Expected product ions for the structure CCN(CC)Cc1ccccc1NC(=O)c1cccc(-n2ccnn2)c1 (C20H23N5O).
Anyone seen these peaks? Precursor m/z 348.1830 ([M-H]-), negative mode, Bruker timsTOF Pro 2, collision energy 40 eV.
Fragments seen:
mass	RA	assignment
68.0254	9	C2H2N3-
116.0499	100
131.0394	4	C8H5NO-
132.0431	9
144.0555	7
144.0601	23
258.1019	10
320.1791	16
320.1826	7
